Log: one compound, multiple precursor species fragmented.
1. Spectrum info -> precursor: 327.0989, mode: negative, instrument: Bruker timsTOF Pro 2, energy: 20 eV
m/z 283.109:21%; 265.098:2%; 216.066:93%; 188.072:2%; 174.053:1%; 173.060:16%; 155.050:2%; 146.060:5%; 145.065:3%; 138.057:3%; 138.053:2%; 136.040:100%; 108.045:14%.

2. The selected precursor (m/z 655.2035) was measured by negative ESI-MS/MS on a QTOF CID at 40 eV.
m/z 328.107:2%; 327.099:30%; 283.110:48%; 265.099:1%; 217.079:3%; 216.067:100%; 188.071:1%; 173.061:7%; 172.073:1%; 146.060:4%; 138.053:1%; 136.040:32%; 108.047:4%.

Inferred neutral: 328.1062 from 327.0989 as [M-H]-; 328.1054 from 655.2035 as [2M-H]-
formula	C17H16N2O5
fragments	from the [M-H]- precursor, 283.109 C16H15N2O3-; 146.060 C9H8NO-; 138.057 C7H8NO2-; 136.040 C7H6NO2-; 108.045 C6H6NO-
smiles	O=C(NC(C(=O)O)c1ccc2c(c1)CCO2)c1cc(C2CC2)no1
